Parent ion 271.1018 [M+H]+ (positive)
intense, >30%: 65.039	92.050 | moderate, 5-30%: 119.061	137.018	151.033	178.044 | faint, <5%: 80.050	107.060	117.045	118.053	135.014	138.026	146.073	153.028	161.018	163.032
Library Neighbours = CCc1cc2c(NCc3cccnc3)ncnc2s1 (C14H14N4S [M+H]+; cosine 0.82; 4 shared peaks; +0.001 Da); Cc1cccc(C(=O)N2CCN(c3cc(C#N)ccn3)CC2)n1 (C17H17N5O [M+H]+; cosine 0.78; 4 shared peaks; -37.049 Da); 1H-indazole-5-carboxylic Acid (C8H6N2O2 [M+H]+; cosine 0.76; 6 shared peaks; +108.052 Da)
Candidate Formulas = C9H17F2N2O3P (+0.1 ppm), C15H20Cl2 (+1.2 ppm), C14H14N4S (+2.2 ppm), C12H16FN2O2P (+4.4 ppm), C13H19ClN2S (-4.5 ppm); 25 CHNOPSFCl formulas within 10 ppm
Formula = C14H14N4S
Fragments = 178.044 C8H8N3S+, 151.033 C7H7N2S+, 92.050 C6H6N+
Smiles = c1nc(NCc2cccnc2)c2c(C)c(C)sc2n1
Instrument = Bruker timsTOF Pro 2
Collision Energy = 60 eV
Ccs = 162.7
